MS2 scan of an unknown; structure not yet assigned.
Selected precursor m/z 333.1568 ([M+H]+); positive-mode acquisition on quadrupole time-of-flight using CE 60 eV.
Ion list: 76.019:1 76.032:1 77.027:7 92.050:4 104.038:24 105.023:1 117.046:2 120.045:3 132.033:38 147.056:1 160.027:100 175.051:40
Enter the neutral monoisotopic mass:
332.1485
Precursor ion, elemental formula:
C16H21N4O4+
Formula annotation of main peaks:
175.051 C9H7N2O2+, 160.027 C8H4N2O2+, 132.033 C7H4N2O+, 104.038 C6H4N2+, 77.027 C5H3N+
Assignment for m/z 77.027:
C5H3N+
Neutral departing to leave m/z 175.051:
C7H14N2O2
Which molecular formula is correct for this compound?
C16H20N4O4
How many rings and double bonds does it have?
9
Annotated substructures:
amide; methoxy; carbamate; pyridine; pyrrolidine; pyrazole
Give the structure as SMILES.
COc1cccn2ncc(C(=O)N3CCC(OC(=O)N(C)C)C3)c12
Identity:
1-{4-methoxypyrazolo[1,5-a]pyridine-3-carbonyl}pyrrolidin-3-yl N,N-dimethylcarbamate
